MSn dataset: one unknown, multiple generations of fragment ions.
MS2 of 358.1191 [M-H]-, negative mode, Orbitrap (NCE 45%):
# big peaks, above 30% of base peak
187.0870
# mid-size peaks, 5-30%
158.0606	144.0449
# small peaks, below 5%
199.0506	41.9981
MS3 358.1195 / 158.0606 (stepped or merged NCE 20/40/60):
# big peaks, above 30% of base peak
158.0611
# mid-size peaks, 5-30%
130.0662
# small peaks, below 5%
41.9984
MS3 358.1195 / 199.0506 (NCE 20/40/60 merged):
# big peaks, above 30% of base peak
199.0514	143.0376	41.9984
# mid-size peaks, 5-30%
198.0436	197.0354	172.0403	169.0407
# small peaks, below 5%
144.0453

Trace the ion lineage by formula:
C21H16N3O3-, minus C11H8N2O2 gives C10H8NO-
C21H16N3O3-, minus C10H9NO gives C11H7N2O2-
formula: C21H17N3O3
smiles: O=C(c1c[nH]c(=O)c2ccccc12)N1CCC2(C1)C(=O)Nc1ccccc12
